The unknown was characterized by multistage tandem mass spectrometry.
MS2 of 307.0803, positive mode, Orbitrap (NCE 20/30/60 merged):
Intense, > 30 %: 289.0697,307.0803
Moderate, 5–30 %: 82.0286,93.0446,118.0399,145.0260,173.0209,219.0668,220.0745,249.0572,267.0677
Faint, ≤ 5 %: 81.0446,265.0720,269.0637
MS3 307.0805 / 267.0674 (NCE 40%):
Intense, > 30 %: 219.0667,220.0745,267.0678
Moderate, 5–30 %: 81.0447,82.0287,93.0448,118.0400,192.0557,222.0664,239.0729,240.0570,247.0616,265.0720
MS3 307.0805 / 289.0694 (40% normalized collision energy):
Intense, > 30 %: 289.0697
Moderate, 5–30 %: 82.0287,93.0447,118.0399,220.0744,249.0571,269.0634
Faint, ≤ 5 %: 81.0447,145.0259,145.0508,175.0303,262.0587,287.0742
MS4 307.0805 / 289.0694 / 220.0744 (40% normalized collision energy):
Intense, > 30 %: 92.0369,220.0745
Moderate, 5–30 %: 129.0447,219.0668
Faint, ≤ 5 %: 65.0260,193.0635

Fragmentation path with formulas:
C14H10F3N4O+, minus F2H2 gives C14H8FN4O+
C14H10F3N4O+, minus H2O gives C14H8F3N4+, minus CF3 gives C13H8N4+
Q: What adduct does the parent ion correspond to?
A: [M+H]+
Q: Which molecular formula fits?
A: C14H9F3N4O
Q: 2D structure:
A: O=C(Nc1cccn2ncnc12)c1ccccc1C(F)(F)F
Q: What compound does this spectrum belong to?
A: N-{[1,2,4]TRIAZOLO[1,5-A]PYRIDIN-8-YL}-2-(TRIFLUOROMETHYL)BENZAMIDE
